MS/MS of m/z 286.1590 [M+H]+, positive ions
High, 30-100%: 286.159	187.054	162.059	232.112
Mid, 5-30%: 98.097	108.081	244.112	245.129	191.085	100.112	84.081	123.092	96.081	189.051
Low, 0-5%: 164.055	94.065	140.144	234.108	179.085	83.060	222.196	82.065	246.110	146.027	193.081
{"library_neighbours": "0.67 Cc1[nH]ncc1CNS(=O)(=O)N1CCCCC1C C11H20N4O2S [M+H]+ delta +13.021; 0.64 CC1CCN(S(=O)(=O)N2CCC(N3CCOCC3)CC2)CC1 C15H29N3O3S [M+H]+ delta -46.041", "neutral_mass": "285.1511", "formula": "C13H23N3O2S", "fragments": "232.112 C9H18N3O2S+; 187.054 C7H11N2O2S+; 162.059 C6H12NO2S+; 108.081 C7H10N+; 98.097 C6H12N+", "diagnostic_ions": "84.081 = tetrahydropyridinium (piperidine type)", "smiles": "CC1CCCN(S(=O)(=O)N(CCC#N)CC2CC2)C1", "name": "3-[(cyclopropylmethyl)[(3-methylpiperidin-1-yl)sulfonyl]amino]propanenitrile", "instrument": "Bruker timsTOF Pro 2", "collision_energy": "20 eV", "ccs": "159.7"}
